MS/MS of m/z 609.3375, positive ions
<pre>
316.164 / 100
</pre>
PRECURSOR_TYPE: [2M+Na]+
What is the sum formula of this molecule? C15H23N3O3
What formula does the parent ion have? C30H46N6NaO6+
Top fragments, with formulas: 316.164 C15H23N3NaO3+
MS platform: Bruker timsTOF Pro 2
Energy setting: 40 eV
Collision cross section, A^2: 249.8
